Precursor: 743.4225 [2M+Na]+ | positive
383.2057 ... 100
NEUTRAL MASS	360.2161
FORMULA	C19H28N4O3
FRAGMENTS	383.2057 C19H28N4NaO3+
INSTRUMENT	Bruker timsTOF Pro 2
COLLISION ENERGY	20 eV
CCS	270.5
